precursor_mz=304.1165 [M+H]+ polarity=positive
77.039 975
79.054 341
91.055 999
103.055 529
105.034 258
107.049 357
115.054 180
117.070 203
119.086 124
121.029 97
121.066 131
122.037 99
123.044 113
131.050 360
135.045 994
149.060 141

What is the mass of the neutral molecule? 303.1082. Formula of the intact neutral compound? C14H16F3NO3. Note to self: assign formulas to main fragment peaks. 131.050 C9H7O+; 107.049 C7H7O+; 103.055 C8H7+; 91.055 C7H7+; 77.039 C6H5+. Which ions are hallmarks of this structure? 91.055 = benzyl/tropylium; 77.039 = phenyl. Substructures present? amide; benzene ring; trifluoromethyl. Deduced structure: c1(OCC(=O)NCC(F)(F)F)cccc2c1OC(C)(C)C2. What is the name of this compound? 2-[(2,2-dimethyl-2,3-dihydro-1-benzofuran-7-yl)oxy]-N-(2,2,2-trifluoroethyl)acetamide. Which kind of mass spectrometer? Bruker timsTOF Pro 2. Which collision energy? 60 eV. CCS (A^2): 165.0.
